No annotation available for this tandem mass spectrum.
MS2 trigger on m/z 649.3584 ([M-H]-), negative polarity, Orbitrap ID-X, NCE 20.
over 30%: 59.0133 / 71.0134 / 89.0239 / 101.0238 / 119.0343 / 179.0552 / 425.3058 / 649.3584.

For [M-H]- the neutral molecule weighs 649.3584 + 1.0073 = 650.3657.
At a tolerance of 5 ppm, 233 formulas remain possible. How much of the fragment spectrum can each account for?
C34H49F3N4O5 +0.3 ppm, 100%
C30H54F4O10 +0.6 ppm, 100%
C32H46N10O5 +0.6 ppm, 100%
C35H54O11 -1.4 ppm, 100%
Fragment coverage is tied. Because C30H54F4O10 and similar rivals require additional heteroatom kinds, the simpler C35H54O11 is chosen (-1.4 ppm; RDBE 9).
Subformula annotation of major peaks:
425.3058 C28H41O3-, loss of C7H12O8
179.0552 C6H11O6-, loss of C29H42O5
119.0343 C4H7O4-, loss of C31H46O7
101.0238 C4H5O3-, loss of C31H48O8
89.0239 C3H5O3-, loss of C32H48O8
71.0134 C3H3O2-, loss of C32H50O9
59.0133 C2H3O2-, loss of C33H50O9; acetate or sugar cross-ring ion
Rough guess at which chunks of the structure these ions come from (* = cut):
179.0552 *OC1OC(CO)C(O)C(O)C1O
119.0343 *OC(CO)C(O)C(*)O
71.0134 *C(*)(C)C(=O)O
It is Fallaxsaponin A, C35H54O11; SMILES string CC1(C)CCC2(C(=O)O)CCC3=C(CCC4C3(C)CCC3C4(C)CC(O)C(OC4OC(CO)C(O)C(O)C4O)C3(C)C(=O)O)C2C1.
